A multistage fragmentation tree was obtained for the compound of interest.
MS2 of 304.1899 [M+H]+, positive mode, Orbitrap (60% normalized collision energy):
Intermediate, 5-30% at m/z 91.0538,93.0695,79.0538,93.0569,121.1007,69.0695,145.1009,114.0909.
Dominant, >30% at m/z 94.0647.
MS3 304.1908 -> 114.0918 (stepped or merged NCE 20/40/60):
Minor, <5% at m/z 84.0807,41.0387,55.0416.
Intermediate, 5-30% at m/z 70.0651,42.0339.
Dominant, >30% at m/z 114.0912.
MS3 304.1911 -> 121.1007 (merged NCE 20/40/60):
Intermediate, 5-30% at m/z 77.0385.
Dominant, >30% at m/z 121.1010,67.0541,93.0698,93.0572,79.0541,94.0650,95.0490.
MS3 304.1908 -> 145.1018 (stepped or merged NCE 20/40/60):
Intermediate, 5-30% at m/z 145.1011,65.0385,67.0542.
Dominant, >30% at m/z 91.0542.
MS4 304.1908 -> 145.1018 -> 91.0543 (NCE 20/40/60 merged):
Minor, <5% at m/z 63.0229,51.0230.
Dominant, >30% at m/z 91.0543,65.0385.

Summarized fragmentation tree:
C18H26NO3+ -(C12H14O2)-> C6H12NO+
C18H26NO3+ -(C9H13NO3)-> C9H13+
FORMULA	C18H25NO3
SMILES	CCOC(=O)c1ccc(NC(=O)CCC2CCCCC2)cc1
